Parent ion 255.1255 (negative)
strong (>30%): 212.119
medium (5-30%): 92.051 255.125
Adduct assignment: [M-H]-. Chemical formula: C14H16N4O. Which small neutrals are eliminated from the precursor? CHNO (isocyanic acid) to 212.119. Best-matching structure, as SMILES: C1CC1c1nn(-c2ccccc2)c(NC(N)=O)c1C. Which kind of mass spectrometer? Bruker timsTOF Pro 2. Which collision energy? 20/40/60 eV combined. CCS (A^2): 164.4.
